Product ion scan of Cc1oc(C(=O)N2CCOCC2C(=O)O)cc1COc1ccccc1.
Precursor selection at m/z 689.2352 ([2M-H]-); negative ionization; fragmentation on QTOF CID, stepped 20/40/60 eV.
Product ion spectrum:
344.116 100
231.067 54
187.077 3
93.035 30
